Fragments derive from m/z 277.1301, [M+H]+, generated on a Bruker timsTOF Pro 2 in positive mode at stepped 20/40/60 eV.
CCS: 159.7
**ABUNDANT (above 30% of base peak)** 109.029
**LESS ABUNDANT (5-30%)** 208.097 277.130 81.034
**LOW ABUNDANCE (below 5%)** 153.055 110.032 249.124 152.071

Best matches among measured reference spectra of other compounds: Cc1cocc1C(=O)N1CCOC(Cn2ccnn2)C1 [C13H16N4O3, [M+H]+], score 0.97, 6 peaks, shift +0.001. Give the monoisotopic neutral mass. 276.1222. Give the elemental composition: C13H16N4O3. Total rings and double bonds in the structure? 8. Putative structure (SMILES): c1c(C(=O)N2CCOC(Cn3ccnn3)C2)coc1C. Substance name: 4-(5-methylfuran-3-carbonyl)-2-[(1H-1,2,3-triazol-1-yl)methyl]morpholine.
